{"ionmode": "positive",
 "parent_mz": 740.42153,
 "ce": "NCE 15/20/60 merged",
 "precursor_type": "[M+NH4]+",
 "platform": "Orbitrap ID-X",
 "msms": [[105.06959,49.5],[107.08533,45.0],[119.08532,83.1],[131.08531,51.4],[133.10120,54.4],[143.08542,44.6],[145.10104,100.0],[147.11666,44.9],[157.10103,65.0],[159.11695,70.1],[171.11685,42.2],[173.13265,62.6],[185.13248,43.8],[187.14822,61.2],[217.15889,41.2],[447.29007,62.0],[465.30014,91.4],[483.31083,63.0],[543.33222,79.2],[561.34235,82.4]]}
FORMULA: C38H58O13
CLASS: Lipids and lipid-like molecules > Prenol lipids > Triterpenoids
SMILES: CC(=O)OC1C(O)CC2(C)C(CCC3(C)C2CC=C2C4C5(CCC(COC6OC(CO)C(O)C(O)C6O)(OC5=O)C4(C)O)C(O)CC23C)C1(C)C
